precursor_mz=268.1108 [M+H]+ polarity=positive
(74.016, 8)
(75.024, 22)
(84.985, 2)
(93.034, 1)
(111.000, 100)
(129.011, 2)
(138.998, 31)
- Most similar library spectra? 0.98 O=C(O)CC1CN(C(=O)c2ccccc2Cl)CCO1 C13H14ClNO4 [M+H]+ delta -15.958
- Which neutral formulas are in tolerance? C12H17N3O2S (-2.3 ppm), C14H18ClNO2 (+3.4 ppm), C7H15ClFN7O (+9.2 ppm); 21 CHNOPSFCl formulas within 10 ppm
- Molecular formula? C14H18ClNO2
- Assigned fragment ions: 111.000 C6H4Cl+, 75.024 C6H3+, 74.016 C6H2+
- Which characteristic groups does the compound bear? amide, benzene ring, aryl chloride
- Tentative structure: C(C)(C)OC1CC(NC(=O)c2ccccc2Cl)C1
- Proper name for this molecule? 2-chloro-N-[(1s,3s)-3-(propan-2-yloxy)cyclobutyl]benzamide
- MS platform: Bruker timsTOF Pro 2
- Collision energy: 60 eV
